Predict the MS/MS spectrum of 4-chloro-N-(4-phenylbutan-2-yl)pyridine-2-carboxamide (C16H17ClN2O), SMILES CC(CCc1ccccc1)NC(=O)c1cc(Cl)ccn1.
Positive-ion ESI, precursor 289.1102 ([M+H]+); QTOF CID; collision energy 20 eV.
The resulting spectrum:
157.0171 : 999 "C6H6ClN2O+"
91.0549 : 672 "C7H7+"
289.1106 : 262 "C16H18ClN2O+"
139.9906 : 172 "C6H3ClNO+"
133.1020 : 77 "C10H13+"
111.9955 : 29 "C5H3ClN+"
139.0066 : 23 "C6H4ClN2+"
Ion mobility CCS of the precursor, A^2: 161.2
